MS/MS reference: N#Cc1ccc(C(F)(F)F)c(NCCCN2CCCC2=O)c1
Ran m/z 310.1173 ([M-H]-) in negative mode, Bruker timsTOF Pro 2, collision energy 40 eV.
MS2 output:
mz	relative abundance	assignment
172.0430	100	C10H5FN2-
84.0458	12	C4H6NO-
270.1057	10	C15H13FN3O-
185.0196	4
Collision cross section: 166.6
